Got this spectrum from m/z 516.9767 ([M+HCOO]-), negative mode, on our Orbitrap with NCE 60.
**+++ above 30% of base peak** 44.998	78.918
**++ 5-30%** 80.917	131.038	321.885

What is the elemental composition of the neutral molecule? C21H18Br2N2O. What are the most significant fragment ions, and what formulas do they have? 78.918 Br-. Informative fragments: 78.918 = bromide. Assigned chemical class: Benzenoids > Benzene and substituted derivatives > Biphenyls and derivatives. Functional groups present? alcohol; aniline nitrogen; benzene ring; indole; aryl bromide. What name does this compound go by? P7C3. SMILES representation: OC(CNc1ccccc1)Cn1c2ccc(Br)cc2c2cc(Br)ccc21.
